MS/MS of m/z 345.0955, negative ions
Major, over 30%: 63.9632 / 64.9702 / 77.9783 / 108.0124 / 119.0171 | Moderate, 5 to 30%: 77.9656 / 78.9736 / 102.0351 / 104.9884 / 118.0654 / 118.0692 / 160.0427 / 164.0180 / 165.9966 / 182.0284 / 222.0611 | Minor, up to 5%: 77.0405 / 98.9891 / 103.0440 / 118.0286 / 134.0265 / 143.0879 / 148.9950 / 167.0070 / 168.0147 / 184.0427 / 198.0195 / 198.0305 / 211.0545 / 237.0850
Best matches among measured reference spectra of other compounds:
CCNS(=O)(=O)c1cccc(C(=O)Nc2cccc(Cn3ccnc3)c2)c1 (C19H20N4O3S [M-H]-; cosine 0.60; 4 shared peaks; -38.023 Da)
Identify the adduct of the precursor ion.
[M-H]-
Which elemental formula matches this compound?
C14H22N2O4S2
Parent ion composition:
C14H21N2O4S2-
Give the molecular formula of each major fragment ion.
119.0171 C4H7O2S-; 108.0124 C2H6NO2S-; 77.9783 CH2O2S-; 64.9702 HO2S-; 63.9632 O2S-
Determine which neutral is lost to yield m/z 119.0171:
C10H14N2O2S
Structure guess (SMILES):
CC(NS(=O)(=O)CC1CC1)c1cccc(S(=O)(=O)N(C)C)c1
Q: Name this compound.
3-[1-(cyclopropylmethanesulfonamido)ethyl]-N,N-dimethylbenzene-1-sulfonamide
Which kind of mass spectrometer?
Bruker timsTOF Pro 2
Energy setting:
60 eV
Collision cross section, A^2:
177.7
